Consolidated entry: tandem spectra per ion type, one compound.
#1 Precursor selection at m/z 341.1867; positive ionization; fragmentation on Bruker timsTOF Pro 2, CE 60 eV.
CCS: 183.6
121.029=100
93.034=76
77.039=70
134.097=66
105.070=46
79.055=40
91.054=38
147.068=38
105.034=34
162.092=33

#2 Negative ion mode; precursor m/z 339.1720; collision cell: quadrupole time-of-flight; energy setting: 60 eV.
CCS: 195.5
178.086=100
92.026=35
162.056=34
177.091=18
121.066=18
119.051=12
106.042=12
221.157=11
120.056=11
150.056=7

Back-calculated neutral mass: 340.1794 from 341.1867 as [M+H]+, 340.1793 from 339.1720 as [M-H]-.
1. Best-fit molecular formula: C20H24N2O3
2. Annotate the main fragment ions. from the [M-H]- precursor, 178.086 C10H12NO2-, 177.091 C11H13O2-, 162.056 C9H8NO2-, 121.066 C8H9O-, 92.026 C6H4O-
3. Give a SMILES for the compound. CCN(C)C(=O)c1cccc(OCC(=O)Nc2cc(C)cc(C)c2)c1
